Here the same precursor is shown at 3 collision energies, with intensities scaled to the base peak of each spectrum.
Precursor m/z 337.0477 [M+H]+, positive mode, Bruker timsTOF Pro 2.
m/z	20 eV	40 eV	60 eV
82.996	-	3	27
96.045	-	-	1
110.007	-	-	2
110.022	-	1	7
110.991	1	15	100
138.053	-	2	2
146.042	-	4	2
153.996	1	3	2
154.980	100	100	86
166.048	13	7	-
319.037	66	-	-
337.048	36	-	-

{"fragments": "319.037 C12H10F3N2O3S+; 166.048 C6H7F3NO+", "formula": "C12H11F3N2O4S", "smiles": "O=C(O)c1ccc(C(=O)NC2CCN(CC(F)(F)F)C2=O)s1"}
